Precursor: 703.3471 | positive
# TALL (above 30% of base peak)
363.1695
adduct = [2M+Na]+
neutral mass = 340.1787
formula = C20H24N2O3
instrument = Bruker timsTOF Pro 2
collision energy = 60 eV
ccs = 266.3
